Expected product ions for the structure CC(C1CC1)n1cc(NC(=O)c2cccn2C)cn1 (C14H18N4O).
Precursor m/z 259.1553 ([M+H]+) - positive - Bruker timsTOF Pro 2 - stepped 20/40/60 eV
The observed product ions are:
69.0706 10
80.0502 6
82.0659 23
94.0655 4
108.0448 63
110.0353 13
150.1286 2
178.0983 5
191.0935 100
203.0937 2
259.1560 20
